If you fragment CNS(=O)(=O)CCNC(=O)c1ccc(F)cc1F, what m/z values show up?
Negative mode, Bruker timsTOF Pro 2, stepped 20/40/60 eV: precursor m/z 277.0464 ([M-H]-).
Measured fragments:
#mz	Abund (%)	assignment
63.9627	7	O2S-
64.9706	8	HO2S-
92.9891	4	CH3NO2S-
93.0014	3	C2H5O2S-
93.0146	6	C6H2F-
93.9971	100	CH4NO2S-
108.0125	7	C2H6NO2S-
113.0209	3	C6H3F2-
163.0187	17	C4H7N2O3S-
193.0786	3
277.0467	33	C10H11F2N2O3S-
CCS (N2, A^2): 155.8
